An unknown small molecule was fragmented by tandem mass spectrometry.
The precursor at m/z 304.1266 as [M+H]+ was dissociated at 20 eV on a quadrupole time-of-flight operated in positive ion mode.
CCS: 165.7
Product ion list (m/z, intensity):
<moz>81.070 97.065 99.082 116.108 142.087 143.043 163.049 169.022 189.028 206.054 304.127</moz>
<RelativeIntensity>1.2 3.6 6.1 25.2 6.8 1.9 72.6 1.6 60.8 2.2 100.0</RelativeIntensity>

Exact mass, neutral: 303.1195
Composition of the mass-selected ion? C13H17F3N3O2+
Which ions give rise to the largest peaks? 189.028 C7H4F3N2O+; 163.049 C6H6F3N2+; 142.087 C7H12NO2+; 116.108 C6H14NO+; 99.082 C6H11O+
Peak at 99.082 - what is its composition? C6H11O+
m/z 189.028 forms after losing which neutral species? C6H13NO
Top-ranked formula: C13H16F3N3O2
rdbe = 6
What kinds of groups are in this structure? urea, pyridine, trifluoromethyl
Enter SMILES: CC1(CNC(=O)Nc2ccc(C(F)(F)F)nc2)CCOC1
